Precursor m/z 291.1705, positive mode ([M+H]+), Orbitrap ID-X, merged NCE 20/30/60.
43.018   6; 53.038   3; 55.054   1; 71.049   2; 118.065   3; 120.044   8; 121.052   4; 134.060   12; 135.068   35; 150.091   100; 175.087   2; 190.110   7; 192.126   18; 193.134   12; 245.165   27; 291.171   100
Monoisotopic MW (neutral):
290.1630
Formula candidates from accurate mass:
C16H22N2O3 (+0.6 ppm), C14H24F2N2S (+1.4 ppm), C13H23FN2O4 (-3.3 ppm); 6 CHNOPSFCl formulas within 5 ppm
Molecular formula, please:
C16H22N2O3
Annotate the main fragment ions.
245.165 C15H21N2O+; 193.134 C11H17N2O+; 192.126 C11H16N2O+; 190.110 C11H14N2O+; 150.091 C9H12NO+; 135.068 C8H9NO+; 134.060 C8H8NO+; 120.044 C7H6NO+
Structure, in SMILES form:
c1cccc(OC)c1N1CCN(C(C(=O)O)C2CC2)CC1
